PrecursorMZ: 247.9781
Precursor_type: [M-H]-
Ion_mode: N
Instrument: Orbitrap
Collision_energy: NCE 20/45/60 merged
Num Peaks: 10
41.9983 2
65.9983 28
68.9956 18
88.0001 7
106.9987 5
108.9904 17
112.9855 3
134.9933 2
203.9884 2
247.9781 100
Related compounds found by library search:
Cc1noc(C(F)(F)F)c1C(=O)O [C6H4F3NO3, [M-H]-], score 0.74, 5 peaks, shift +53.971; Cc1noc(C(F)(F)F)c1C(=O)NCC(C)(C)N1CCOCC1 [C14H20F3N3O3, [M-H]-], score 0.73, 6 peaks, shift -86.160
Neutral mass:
248.9861
Suggest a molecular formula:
C6HF6NO3
For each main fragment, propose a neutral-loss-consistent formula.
106.9987 C3F3N-, 68.9956 CF3-, 65.9983 C3NO-
Which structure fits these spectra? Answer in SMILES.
O=C(O)c1c(C(F)(F)F)noc1C(F)(F)F
Name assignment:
bis(trifluoromethyl)-1,2-oxazole-4-carboxylic acid
